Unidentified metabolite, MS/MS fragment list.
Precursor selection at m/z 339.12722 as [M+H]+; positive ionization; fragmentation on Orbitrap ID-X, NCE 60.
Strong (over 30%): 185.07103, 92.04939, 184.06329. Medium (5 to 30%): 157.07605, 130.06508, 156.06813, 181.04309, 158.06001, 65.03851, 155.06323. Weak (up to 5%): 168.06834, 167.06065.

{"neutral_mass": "338.1201", "precursor_ion": "C18H19N4OS+", "fragments": "185.07103 C11H9N2O+; 184.06329 C11H8N2O+; 92.04939 C6H6N+", "formula": "C18H18N4OS", "rdbe": "12", "groups": "amide; pyridine; thiazole", "smiles": "O=C(Nc1nc2c(s1)CCCC2)c1cccn1Cc1ccncc1"}
